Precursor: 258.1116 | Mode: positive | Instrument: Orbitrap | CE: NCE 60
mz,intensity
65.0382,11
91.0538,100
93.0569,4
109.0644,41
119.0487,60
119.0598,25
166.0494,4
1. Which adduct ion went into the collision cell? [M+H]+
2. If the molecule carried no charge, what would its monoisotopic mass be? 257.1052
3. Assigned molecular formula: C15H15NO3
4. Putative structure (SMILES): Cc1ccc(C(=O)c2ccc(CC(=O)O)n2C)cc1
5. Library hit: tolmetin
